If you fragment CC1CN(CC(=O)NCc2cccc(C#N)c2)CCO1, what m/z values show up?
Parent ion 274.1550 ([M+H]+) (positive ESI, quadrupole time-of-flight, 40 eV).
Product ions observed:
strong (>30%): 114.092
medium (5-30%): 70.066 84.081 96.081 99.068 116.050
weak (<5%): 72.045 86.097
CCS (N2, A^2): 172.4
